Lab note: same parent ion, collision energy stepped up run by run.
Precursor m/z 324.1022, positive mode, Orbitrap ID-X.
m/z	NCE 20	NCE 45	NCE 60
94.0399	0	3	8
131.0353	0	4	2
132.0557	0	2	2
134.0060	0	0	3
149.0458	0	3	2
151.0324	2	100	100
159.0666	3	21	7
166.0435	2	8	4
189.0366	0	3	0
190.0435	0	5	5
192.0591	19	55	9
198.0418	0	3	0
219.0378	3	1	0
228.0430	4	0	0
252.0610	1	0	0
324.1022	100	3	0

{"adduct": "[M+H]+", "fragments": "192.0591 C9H10N3S+, 159.0666 C8H7N4+", "formula": "C15H13N7S", "smiles": "CN(c1ncnc2ccsc12)C1CN(c2nccnc2C#N)C1"}
